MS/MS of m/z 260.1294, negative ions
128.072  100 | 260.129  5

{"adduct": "[M-H]-", "candidate_formulas": "C15H19NO3 (+0.7 ppm), C13H21F2NS (+1.5 ppm), C8H19N7OS (-1.9 ppm), C10H20ClN5O (+4.0 ppm), C9H20N5O2P (+4.7 ppm); 6 CHNOPSFCl formulas within 5 ppm", "formula": "C15H19NO3", "fragments": "128.072 C6H10NO2-", "smiles": "Cc1cccc(CC(=O)NC2(C(=O)O)CCCC2)c1", "instrument": "Orbitrap ID-X, MSn scans merged into one pseudo-MS2", "collision_energy": "NCE 20/30/40/60 merged"}
